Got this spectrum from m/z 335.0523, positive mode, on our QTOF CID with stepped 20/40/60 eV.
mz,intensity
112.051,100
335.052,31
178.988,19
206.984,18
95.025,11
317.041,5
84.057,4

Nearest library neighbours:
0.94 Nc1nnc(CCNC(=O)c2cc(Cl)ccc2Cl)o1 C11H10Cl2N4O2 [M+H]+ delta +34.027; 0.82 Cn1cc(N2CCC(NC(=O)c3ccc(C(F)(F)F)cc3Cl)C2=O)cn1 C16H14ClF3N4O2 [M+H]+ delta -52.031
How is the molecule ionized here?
[M+H]+
Possible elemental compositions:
C12H15O9P (-1.0 ppm), C12H10ClF3N4O2 (+1.8 ppm), C13H19O4PS2 (-3.6 ppm), C9H11ClN6O6 (+6.5 ppm), C15H11FN2O4S (+8.0 ppm); 112 CHNOPSFCl formulas within 10 ppm
Suggest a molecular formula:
C12H10ClF3N4O2
Neutral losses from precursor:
H2O (water) to 317.041
Anyone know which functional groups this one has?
amide, benzene ring, trifluoromethyl, aryl chloride
Proposed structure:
Nc1nnc(CCNC(=O)c2cc(Cl)cc(C(F)(F)F)c2)o1
